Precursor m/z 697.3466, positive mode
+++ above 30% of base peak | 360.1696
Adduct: [2M+Na]+
Formula: C20H23N3O2
Instrument: Bruker timsTOF Pro 2
Collision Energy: 20/40/60 eV combined
Ccs: 278.2
